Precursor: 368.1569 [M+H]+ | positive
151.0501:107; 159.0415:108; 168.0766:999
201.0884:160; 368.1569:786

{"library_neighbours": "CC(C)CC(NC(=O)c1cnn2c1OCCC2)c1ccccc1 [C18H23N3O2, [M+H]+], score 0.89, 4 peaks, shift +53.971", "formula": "C18H20F3N3O2", "fragments": "201.0884 C11H12F3+, 168.0766 C7H10N3O2+, 159.0415 C8H6F3+, 151.0501 C7H7N2O2+", "rdbe": "9", "smiles": "CC(C)C(NC(=O)c1cnn2c1OCCC2)c1cccc(C(F)(F)F)c1", "instrument": "Orbitrap ID-X", "collision_energy": "20% (normalized)"}
